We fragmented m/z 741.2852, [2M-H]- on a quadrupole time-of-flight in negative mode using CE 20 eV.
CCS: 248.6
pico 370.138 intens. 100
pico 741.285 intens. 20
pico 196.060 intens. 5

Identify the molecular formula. C17H20F3N3O3
Assigned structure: CC(C)C(NC(=O)NCc1cc(=O)[nH]c2ccccc12)C(O)C(F)(F)F
